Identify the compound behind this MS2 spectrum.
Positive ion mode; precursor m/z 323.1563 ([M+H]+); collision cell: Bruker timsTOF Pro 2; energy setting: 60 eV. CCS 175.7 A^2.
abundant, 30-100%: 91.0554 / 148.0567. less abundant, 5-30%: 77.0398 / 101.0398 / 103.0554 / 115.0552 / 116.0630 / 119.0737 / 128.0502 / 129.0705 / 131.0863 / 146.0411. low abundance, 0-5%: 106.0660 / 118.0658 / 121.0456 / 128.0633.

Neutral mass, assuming [M+H]+: 323.1563 - 1.0073 = 322.1490 Da.
Candidates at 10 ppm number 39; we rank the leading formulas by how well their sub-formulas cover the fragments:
C17H20F2N2O2 -0.8 ppm, 100%
C20H19FN2O +2.7 ppm, 100%
C13H16F2N8 +7.5 ppm, 100%
C15H22N4O2S +8.3 ppm, 100%
Coverage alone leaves C20H19FN2O and C13H16F2N8 tied. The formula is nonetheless C20H19FN2O (+2.7 ppm, RDBE 12).
Fragment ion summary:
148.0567 C9H7FN+, loss of C11H13NO
146.0411 C9H5FN+, loss of C11H15NO
Likely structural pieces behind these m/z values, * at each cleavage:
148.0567 *Cc1c[nH]c2ccc(F)cc12
146.0411 *Cc1c[nH]c2ccc(F)cc12
In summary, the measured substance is O=C(Cc1c[nH]c2ccc(F)cc12)NCC1(c2ccccc2)CC1, of composition C20H19FN2O.
